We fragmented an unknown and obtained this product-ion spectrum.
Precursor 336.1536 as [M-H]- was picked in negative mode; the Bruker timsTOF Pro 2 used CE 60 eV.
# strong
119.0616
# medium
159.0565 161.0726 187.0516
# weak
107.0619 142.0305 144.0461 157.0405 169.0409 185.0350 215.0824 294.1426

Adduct [M-H]- -> M = 336.1536 + 1.0073 = 337.1609 Da
Accurate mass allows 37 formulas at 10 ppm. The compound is C17H21F2N3O2 (+2.1 ppm, 8 rings plus double bonds).
Product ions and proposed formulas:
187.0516 C10H7N2O2-, loss of C7H13F2N
161.0726 C9H9N2O-, loss of C8H11F2NO
159.0565 C9H7N2O-, loss of C8H13F2NO
119.0616 C7H7N2-, loss of C10H13F2NO2
107.0619 C6H7N2-, loss of C11H13F2NO2
Fragmentation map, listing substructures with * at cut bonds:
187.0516 *C(=O)Nc1ccc2c(c1)NC(=O)CC2
161.0726 *Nc1ccc2c(c1)NC(=O)CC2
159.0565 *Nc1ccc2c(c1)NC(=O)CC2
The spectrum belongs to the C17H21F2N3O2 compound O=C1CCc2ccc(NC(=O)C3CCN(CC(F)F)CC3)cc2N1.
